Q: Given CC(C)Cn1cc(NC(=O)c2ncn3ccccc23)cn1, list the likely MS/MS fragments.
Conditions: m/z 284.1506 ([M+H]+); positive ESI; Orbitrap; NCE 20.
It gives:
# ProductMz|rel_int
145.039|999
284.150|862
163.050|682
228.088|90
